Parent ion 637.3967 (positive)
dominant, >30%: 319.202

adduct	[2M+H]+
formula	C18H26N2O3
precursor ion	C36H53N4O6+
rdbe	7
instrument	Bruker timsTOF Pro 2
collision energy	20 eV
ccs	251.2
